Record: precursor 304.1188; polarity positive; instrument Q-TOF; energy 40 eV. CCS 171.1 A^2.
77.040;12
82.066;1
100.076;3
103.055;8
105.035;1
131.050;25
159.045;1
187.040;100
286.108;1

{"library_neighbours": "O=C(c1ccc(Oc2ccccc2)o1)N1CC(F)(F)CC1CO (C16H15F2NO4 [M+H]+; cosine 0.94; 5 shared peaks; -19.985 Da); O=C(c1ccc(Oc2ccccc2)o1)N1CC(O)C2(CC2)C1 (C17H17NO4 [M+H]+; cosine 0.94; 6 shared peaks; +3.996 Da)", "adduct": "[M+H]+", "formula": "C16H17NO5", "groups": "amide, alcohol, benzene ring, pyrrolidine, furan", "smiles": "O=C(c1ccc(Oc2ccccc2)o1)N1CC(O)CC1CO"}
